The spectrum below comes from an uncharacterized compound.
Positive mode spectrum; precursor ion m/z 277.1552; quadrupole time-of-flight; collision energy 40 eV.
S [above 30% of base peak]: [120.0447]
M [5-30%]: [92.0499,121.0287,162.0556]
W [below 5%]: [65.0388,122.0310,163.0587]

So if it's [M+H]+, the molecule itself is 277.1552 - 1.0073 = 276.1479 Da.
Mass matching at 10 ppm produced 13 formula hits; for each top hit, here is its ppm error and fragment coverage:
C8H20N8OS -0.6 ppm, 28%
C15H20N2O3 +1.9 ppm, 98%
C10H21ClN6O +5.0 ppm, 19%
C13H17FN6 -7.1 ppm, 81%
C8H17FN8O2 +7.5 ppm, 19%
Result: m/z 162.0556 explained (C9H8NO2+, C15H20N2O3); not explained (C13H17FN6).
Formula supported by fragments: C15H20N2O3, +1.9 ppm, RDBE 7.
Formulas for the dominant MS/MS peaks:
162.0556 C9H8NO2+, loss of C6H13NO
120.0447 C7H6NO+, loss of C8H15NO2
92.0499 C6H6N+, loss of C9H15NO3
Proposed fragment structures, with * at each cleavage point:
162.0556 *C(=O)c1ccc(NC(C)=O)cc1
92.0499 *Nc1ccc(*)cc1
Record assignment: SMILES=CC(=O)Nc1ccc(C(=O)N2C(C)COCC2C)cc1; formula=C15H20N2O3
